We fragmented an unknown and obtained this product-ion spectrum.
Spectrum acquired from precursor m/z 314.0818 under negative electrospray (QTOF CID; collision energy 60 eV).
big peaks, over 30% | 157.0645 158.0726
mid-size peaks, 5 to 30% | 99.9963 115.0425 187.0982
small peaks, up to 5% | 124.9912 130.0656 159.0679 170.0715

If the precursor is [M-H]-, then M = 314.0818 + 1.0073 = 315.0891 Da.
Accurate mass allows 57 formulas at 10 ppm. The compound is C15H14ClN5O (+1.2 ppm, 11 rings plus double bonds).
So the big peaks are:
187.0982 C10H11N4-, loss of C5H2ClNO
170.0715 C10H8N3-, loss of C5H5ClN2O
158.0726 C9H8N3-, loss of C6H5ClN2O
99.9963 C4H3ClN-, loss of C11H10N4O
Portions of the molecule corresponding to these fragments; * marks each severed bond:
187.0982 *NCCc1nc(-c2ccccc2)n[nH]1
170.0715 *CCc1nc(-c2ccccc2)n[nH]1
158.0726 *Cc1nc(-c2ccccc2)n[nH]1
99.9963 *c1cc(Cl)c[nH]1
Identity: 4-chloro-N-[2-(3-phenyl-1H-1,2,4-triazol-5-yl)ethyl]-1H-pyrrole-2-carboxamide, C15H14ClN5O, structure O=C(NCCc1nc(-c2ccccc2)n[nH]1)c1cc(Cl)c[nH]1.
